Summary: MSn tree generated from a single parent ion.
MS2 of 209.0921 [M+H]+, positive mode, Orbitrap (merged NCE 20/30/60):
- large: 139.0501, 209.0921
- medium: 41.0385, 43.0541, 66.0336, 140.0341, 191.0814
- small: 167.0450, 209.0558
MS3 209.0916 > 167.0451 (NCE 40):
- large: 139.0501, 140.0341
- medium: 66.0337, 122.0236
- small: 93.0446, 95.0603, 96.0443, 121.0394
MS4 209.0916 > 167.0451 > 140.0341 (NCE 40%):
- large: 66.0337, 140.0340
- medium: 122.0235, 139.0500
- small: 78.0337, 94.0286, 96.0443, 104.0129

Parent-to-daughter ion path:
C10H13N2O3+ -(C3H6)-> C7H7N2O3+ -(CHN)-> C6H6NO3+
Formula: C10H12N2O3
SMILES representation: CC(C)C(=O)Nc1cc(C(=O)O)ccn1
Compound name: 2-isobutyramidoisonicotinic acid
